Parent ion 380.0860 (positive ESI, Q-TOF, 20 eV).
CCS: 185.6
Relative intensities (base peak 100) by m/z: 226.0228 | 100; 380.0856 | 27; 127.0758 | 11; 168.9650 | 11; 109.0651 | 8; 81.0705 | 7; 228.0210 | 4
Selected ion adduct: [M+H]+
Give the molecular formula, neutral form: C18H22BrNO3
Inferred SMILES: C1CC(C(=O)O)CCC1C(=O)N(Cc1cccc(Br)c1)C1CC1
